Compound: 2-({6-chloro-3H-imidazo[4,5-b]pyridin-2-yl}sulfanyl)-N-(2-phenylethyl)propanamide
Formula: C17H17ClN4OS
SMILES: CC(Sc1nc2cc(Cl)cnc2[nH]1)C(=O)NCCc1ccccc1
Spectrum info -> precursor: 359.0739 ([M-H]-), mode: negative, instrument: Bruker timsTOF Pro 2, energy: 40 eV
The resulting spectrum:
moderate (5 to 30%)	152.0019 179.0135 209.9895 271.0772
major (over 30%)	167.0130 182.9663 183.9741
Collision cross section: 179.6
